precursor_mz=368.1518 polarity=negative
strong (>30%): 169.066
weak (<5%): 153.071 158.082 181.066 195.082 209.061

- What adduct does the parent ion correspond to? [M-H]-
- What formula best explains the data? C21H23NO5
- Interpreted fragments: 169.066 C12H9O-; 158.082 C7H12NO3-
- Loss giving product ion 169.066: C9H13NO4
- Write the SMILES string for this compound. O=C(O)CN(C(=O)COc1ccccc1-c1ccccc1)C1CCOCC1
- Known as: 2-(2-{[1,1'-biphenyl]-2-yloxy}-N-(oxan-4-yl)acetamido)acetic acid
- MS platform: Bruker timsTOF Pro 2
- Which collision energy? 40 eV
- Collision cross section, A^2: 196.7
